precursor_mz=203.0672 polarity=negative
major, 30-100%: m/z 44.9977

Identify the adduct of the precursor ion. [M+HCOO]-. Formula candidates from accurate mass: C6H10N2O3 (-0.9 ppm). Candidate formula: C6H10N2O3. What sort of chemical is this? Amino acids, peptides, and analogues. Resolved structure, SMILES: NC(=O)CN1CC(O)CC1=O. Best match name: oxiracetam. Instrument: Orbitrap ID-X. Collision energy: NCE 60%.
